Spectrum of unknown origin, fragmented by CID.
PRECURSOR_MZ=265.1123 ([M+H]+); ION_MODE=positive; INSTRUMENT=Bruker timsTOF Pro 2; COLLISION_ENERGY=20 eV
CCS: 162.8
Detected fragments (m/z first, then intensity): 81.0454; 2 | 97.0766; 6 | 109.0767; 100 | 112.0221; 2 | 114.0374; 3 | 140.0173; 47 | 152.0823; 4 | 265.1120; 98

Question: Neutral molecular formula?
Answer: C12H16N4OS
Question: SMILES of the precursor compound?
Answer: CCn1ccnc1CNC(=O)c1sc(C)nc1C
Question: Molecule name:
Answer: N-[(1-ethyl-1H-imidazol-2-yl)methyl]-2,4-dimethyl-1,3-thiazole-5-carboxamide
